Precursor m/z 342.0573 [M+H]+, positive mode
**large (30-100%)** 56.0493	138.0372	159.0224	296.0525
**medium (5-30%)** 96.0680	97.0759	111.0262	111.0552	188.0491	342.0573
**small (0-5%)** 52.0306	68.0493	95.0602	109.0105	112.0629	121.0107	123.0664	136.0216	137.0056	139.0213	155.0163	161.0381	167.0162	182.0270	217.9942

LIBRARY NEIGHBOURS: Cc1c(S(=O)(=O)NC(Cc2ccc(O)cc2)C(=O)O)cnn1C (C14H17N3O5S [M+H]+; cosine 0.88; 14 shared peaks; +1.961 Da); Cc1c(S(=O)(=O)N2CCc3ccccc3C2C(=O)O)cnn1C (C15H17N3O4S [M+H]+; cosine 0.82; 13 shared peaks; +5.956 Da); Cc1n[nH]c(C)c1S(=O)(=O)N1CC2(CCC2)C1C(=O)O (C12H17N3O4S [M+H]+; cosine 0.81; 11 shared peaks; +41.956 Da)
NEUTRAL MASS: 341.0504
CANDIDATE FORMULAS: C12H17ClFNO5S (+0.1 ppm), C13H15N3O4S2 (-1.1 ppm), C8H7F4N7O4 (+1.3 ppm), C11H15ClF2N3O3P (-2.2 ppm), C12H15Cl2F2N3O2 (-2.7 ppm); 51 CHNOPSFCl formulas within 5 ppm
FORMULA: C13H15N3O4S2
FRAGMENTS: 296.0525 C12H14N3O2S2+; 159.0224 C5H7N2O2S+; 138.0372 C7H8NS+; 96.0680 C5H8N2+; 56.0493 C3H6N+
SMILES: C1Cc2sccc2C(C(=O)O)N1S(=O)(=O)c1cnn(C)c1C
INSTRUMENT: Orbitrap ID-X
COLLISION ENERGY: merged NCE 20/30/60
